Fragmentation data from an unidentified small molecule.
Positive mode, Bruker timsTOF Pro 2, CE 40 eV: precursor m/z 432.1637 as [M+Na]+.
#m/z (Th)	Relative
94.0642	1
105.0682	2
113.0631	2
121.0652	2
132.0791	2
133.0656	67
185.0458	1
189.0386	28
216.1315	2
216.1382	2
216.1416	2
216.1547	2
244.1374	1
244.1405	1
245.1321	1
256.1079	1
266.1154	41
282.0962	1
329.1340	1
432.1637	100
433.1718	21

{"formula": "C21H23N5O4", "smiles": "Cc1cc(C)cc(C(=O)N2CCCC(c3nc(-c4cn(C)c(=O)[nH]c4=O)no3)C2)c1"}
